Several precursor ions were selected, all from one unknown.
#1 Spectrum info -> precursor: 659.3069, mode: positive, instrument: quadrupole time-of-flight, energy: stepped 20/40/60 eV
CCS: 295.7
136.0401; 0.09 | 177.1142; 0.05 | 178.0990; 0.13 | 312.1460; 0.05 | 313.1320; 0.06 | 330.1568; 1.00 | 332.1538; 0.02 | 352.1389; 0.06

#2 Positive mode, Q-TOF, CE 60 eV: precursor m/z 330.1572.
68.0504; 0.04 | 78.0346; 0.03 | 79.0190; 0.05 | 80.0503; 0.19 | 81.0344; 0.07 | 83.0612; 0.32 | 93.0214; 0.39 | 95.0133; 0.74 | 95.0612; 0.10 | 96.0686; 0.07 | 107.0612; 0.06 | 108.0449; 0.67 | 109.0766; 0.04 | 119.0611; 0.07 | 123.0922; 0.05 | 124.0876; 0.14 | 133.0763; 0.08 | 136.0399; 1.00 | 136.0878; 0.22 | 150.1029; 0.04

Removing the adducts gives 329.1498 from 659.3069 as [2M+H]+, 329.1499 from 330.1572 as [M+H]+.
Question: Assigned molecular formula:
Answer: C16H19N5O3
Question: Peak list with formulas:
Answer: from the [2M+H]+ precursor, 330.1568 C16H20N5O3+; 312.1460 C16H18N5O2+; 178.0990 C9H12N3O+; 177.1142 C9H13N4+; 136.0401 C7H6NO2+
Question: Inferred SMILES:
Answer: COc1ccc(C(=O)NC2CCC(=O)NC2c2nccn2C)cn1
